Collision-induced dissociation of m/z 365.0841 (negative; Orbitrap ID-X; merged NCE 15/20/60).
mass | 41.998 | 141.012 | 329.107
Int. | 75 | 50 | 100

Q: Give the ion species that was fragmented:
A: [M+Cl]-
Q: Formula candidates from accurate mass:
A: C16H18N4O2S (-1.1 ppm), C16H15F5N2 (-2.5 ppm), C9H18N10S2 (-3.1 ppm), C9H15FN10OS (+3.6 ppm); 31 CHNOPSFCl formulas within 5 ppm
Q: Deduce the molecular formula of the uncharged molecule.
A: C16H18N4O2S
Q: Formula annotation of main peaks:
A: 329.107 C16H17N4O2S-; 141.012 C5H5N2OS-; 41.998 CNO-
Q: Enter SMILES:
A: Cc1cc(C)n(C(CNC(=O)Nc2cccs2)c2ccco2)n1
